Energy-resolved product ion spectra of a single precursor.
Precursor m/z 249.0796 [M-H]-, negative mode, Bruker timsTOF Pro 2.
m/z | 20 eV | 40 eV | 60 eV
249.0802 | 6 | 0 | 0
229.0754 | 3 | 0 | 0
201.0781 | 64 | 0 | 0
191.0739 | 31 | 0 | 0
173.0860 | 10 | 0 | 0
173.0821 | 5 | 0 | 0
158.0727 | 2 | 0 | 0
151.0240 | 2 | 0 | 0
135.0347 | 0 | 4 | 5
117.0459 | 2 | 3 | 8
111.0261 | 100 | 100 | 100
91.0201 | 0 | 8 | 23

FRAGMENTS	201.0781 C10H9N4O-, 191.0739 C9H8FN4-, 111.0261 C6H4FO-
FORMULA	C11H11FN4O2
SMILES	Cn1cnnc1NC(=O)COc1ccccc1F
